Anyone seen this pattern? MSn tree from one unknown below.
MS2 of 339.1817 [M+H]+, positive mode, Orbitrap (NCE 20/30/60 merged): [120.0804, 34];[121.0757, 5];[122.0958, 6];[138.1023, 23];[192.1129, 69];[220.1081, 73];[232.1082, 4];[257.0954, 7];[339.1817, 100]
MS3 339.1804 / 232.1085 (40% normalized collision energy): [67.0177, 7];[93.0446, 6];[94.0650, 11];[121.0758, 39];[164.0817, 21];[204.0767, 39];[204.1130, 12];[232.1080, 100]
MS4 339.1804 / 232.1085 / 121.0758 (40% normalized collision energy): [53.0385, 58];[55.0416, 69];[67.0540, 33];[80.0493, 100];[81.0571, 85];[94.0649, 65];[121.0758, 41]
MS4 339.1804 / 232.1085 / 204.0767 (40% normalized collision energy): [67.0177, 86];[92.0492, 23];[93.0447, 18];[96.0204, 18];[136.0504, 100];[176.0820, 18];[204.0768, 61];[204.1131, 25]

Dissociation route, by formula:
C19H23N4O2+, minus C7H9N gives C12H14N3O2+, minus C5H5NO2 gives C7H9N2+
C19H23N4O2+, minus C7H9N gives C12H14N3O2+, minus C2H4 gives C10H10N3O2+
{"formula": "C19H22N4O2", "smiles": "Cc1ccc(N2CC(C(=O)Nc3c4c(nn3C)CCC4)CC2=O)cc1"}
